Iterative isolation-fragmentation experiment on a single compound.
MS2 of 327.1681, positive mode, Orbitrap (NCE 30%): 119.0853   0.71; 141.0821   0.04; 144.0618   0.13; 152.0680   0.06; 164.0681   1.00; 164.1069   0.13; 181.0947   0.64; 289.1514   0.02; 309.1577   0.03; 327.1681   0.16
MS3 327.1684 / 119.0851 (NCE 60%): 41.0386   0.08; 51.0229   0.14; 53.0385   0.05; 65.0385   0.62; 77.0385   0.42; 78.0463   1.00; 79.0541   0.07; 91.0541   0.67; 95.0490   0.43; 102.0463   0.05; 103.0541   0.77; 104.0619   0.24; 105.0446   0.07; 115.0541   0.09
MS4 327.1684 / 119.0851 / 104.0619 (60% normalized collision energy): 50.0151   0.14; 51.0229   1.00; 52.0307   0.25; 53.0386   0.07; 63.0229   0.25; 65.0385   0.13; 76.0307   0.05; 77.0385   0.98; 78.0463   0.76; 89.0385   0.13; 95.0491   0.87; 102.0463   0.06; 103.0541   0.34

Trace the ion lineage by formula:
C17H22F3N2O+, minus C8H11F3N2O gives C9H11+, minus CH3 gives C8H8+
Selected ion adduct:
[M+H]+
Formula:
C17H21F3N2O
Putative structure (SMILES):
C(=O)(Cc1cccc(CC)c1)NCC12CNCC1(C(F)(F)F)C2
What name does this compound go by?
rac-2-(3-ethylphenyl)-N-{[(1R,5S)-5-(trifluoromethyl)-3-azabicyclo[3.1.0]hexan-1-yl]methyl}acetamide
